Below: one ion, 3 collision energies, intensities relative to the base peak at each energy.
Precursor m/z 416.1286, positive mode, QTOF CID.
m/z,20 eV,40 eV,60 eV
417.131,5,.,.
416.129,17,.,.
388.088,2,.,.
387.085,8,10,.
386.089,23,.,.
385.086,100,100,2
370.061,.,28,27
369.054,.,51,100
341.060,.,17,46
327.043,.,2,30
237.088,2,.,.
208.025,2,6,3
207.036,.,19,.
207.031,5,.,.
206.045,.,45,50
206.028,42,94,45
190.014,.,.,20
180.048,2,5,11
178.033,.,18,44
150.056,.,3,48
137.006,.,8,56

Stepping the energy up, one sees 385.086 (C19H17N2O5S+) lose its lead to 369.054 (C18H13N2O5S+).
Adduct: [M+H]+
Fragments: 385.086 C19H17N2O5S+; 370.061 C18H14N2O5S+; 369.054 C18H13N2O5S+; 341.060 C17H13N2O4S+; 207.036 C10H9NO2S+; 206.045 C10H8NO4+; 206.028 C10H8NO2S+; 180.048 C9H10NOS+
Formula: C20H21N3O5S
Smiles: CNC(=O)c1cc(OC)c(OC)cc1NC(=O)c1sc(-c2ccc(C)o2)nc1C
